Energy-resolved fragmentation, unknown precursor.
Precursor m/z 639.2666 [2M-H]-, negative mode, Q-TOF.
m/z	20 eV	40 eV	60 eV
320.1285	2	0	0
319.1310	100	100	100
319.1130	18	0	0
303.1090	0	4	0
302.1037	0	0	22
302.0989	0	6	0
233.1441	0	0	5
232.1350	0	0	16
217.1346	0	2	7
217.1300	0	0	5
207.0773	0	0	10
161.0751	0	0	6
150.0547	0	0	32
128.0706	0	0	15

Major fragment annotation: 319.1310 C16H19N2O5-; 302.1037 C16H16NO5-; 232.1350 C14H18NO2-; 207.0773 C10H11N2O3-; 150.0547 C8H8NO2-; 128.0706 C6H10NO2-
Neutral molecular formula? C16H20N2O5
Identify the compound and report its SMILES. CC1(C(=O)O)CCN(C(=O)COc2ccc(CC(N)=O)cc2)C1
Putative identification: 1-{2-[4-(carbamoylmethyl)phenoxy]acetyl}-3-methylpyrrolidine-3-carboxylic acid
